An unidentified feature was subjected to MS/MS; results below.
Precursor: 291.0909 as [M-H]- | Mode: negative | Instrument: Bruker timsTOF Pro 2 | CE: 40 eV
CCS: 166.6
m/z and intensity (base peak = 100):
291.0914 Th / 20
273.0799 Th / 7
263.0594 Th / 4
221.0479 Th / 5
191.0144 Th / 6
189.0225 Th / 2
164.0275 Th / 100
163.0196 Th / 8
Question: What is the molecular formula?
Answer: C15H17ClN2O2
Question: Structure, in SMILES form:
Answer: Cc1[nH]c2ccc(Cl)cc2c1C(=O)N1CCC(C)(O)C1
Question: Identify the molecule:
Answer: 1-(5-chloro-2-methyl-1H-indole-3-carbonyl)-3-methylpyrrolidin-3-ol
